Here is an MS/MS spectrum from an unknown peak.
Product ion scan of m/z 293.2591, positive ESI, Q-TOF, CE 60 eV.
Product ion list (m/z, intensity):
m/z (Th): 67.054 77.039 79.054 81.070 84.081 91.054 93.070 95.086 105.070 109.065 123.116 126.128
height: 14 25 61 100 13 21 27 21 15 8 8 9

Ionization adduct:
[M+H]+
Proposed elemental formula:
C18H32N2O
Propose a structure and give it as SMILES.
CC(C)=CC1C(C(=O)NC2CCN(C(C)C)CC2)C1(C)C
